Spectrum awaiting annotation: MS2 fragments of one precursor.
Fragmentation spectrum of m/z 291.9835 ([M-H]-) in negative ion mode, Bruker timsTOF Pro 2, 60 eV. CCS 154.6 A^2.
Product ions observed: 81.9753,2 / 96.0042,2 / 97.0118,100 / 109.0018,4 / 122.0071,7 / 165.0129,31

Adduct [M-H]- -> M = 291.9835 + 1.0073 = 292.9908 Da
Formula: C9H6F3N3OS2, +1.2 ppm, RDBE 7 (one of 56 candidates at 10 ppm).
Interpretation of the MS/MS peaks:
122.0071 C6H4NS-, loss of C3HF3N2OS
97.0118 C5H5S-, loss of C4F3N3OS
Fragment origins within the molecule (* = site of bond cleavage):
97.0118 *c1ccc(C)s1
Candidate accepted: Cc1ccc(C(=O)Nc2nnc(C(F)(F)F)s2)s1, C9H6F3N3OS2.
